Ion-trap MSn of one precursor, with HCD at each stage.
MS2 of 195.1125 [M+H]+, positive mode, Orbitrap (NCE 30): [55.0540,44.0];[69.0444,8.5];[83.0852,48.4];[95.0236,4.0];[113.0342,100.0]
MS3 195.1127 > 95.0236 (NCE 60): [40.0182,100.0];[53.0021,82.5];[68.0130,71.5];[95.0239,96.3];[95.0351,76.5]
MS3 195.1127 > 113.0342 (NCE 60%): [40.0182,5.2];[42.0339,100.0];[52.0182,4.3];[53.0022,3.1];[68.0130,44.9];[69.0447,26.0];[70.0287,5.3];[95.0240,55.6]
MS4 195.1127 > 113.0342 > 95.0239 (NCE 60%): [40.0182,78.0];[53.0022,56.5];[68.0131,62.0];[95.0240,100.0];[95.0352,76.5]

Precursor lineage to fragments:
C10H15N2O2+ -(C6H12O)-> C4H3N2O+
C10H15N2O2+ -(C6H10)-> C4H5N2O2+ -(H2O)-> C4H3N2O+
Empirical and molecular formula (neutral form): C10H14N2O2
Propose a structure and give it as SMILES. O=C(O)c1cnn(C2CCCCC2)c1
